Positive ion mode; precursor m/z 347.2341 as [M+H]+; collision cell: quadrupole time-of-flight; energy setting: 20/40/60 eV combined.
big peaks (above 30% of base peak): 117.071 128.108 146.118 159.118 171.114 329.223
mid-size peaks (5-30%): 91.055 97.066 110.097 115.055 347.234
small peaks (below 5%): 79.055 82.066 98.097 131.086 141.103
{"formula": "C20H30N2O3", "smiles": "CC1CCCc2ccccc2C1NC(=O)N(C)CC1(O)CCOCC1"}
